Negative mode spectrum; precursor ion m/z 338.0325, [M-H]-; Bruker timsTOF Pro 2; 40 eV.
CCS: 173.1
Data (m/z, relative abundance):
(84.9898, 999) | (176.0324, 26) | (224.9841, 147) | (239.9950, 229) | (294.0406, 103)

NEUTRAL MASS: 339.0388
PRECURSOR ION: C12H11F3NO5S-
FRAGMENTS: 294.0406 C11H11F3NO3S-; 239.9950 C7H5F3NO3S-; 224.9841 C7H4F3O3S-; 84.9898 CF3O-
NEUTRAL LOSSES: CO2 (carbon dioxide) to 294.0406
FORMULA: C12H12F3NO5S
GROUPS: carboxylic acid; sulfonamide; benzene ring; pyrrolidine; trifluoromethyl
SMILES: O=C(O)C1CCN(S(=O)(=O)c2ccccc2OC(F)(F)F)C1
